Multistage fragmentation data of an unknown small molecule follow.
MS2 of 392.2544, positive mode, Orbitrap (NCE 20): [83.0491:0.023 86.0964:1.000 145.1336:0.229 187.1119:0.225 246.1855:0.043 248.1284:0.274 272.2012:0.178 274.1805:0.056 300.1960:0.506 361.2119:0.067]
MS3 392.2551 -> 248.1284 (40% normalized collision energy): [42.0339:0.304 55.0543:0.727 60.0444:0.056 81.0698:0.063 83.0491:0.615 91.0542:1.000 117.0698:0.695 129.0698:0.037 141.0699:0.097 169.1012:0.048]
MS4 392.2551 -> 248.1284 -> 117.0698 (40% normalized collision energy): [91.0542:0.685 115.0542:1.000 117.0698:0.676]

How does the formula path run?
C21H34N3O4+ -(C7H16N2O)-> C14H18NO3+ -(C5H9NO3)-> C9H9+
Question: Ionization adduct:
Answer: [M+H]+
Question: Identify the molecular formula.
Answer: C21H33N3O4
Question: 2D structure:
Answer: CNC(=O)C(NC(=O)C(CCCc1ccccc1)C(C)N(O)C=O)C(C)(C)C
